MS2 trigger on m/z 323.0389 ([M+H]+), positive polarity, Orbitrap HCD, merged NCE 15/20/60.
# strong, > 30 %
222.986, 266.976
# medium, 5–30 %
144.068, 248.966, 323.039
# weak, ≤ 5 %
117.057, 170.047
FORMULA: C14H15BrN2O2
SMILES: CC(C)(C)OC(=O)Nc1cnc2ccc(Br)cc2c1
NAME: tert-butyl (6-bromoquinolin-3-yl)carbamate
